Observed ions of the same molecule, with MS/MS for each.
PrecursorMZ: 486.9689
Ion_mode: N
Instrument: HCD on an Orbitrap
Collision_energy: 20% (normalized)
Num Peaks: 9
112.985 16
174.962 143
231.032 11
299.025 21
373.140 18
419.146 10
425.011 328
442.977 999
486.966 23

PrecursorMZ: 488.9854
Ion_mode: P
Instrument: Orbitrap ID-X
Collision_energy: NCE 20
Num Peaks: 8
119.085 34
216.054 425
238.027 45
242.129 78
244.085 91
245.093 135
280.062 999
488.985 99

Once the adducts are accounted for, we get 487.9762 from 486.9689 as [M-H]-, 487.9781 from 488.9854 as [M+H]+.
formula	C19H15Cl3N2O5S
fragments	from the [M-H]- precursor, 174.962 C6H4ClO2S-
name	Vonafexor
smiles	O=C(O)c1cc2c(Cl)c(N3CCN(S(=O)(=O)c4c(Cl)cccc4Cl)CC3)ccc2o1
